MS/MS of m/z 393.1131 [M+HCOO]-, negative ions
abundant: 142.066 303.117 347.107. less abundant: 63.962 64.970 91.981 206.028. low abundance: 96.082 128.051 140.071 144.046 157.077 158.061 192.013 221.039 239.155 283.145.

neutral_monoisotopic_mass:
348.1144
Formula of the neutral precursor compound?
C17H20N2O4S
Compound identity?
2-ethyl-1-[(7-methylquinolin-8-yl)sulfonyl]pyrrolidine-3-carboxylic acid
Structure, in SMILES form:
CCC1C(C(=O)O)CCN1S(=O)(=O)c1c(C)ccc2cccnc12
Instrument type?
Orbitrap ID-X, MSn scans merged into one pseudo-MS2
Energy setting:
NCE 15/20/40/60 merged
